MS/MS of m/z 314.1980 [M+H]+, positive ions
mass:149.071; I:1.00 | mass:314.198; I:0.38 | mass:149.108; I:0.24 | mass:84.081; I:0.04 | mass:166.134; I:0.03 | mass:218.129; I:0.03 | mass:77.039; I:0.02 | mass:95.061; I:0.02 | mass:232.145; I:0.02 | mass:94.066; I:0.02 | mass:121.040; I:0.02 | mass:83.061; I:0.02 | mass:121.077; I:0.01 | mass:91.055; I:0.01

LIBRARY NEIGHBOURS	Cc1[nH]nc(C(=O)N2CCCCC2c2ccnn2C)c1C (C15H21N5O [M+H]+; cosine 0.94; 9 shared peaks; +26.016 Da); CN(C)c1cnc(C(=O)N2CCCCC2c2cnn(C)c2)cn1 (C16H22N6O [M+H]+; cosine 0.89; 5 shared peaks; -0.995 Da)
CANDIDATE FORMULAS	C17H23N5O (+1.5 ppm), C17H31NS2 (+3.0 ppm), C12H23F4N5 (+5.6 ppm), C16H27NO5 (+5.7 ppm), C11H25F2N5O3 (-5.8 ppm); 17 CHNOPSFCl formulas within 10 ppm
FORMULA	C17H23N5O
FRAGMENTS	149.108 C9H13N2+, 149.071 C8H9N2O+, 84.081 C5H10N+
DIAGNOSTIC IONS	84.081 = tetrahydropyridinium (piperidine type)
SMILES	Cn1nccc1C1CCCCN1C(=O)c1[nH]nc2c1CCCC2
INSTRUMENT	Bruker timsTOF Pro 2
COLLISION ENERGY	20/40/60 eV combined
CCS	180.1
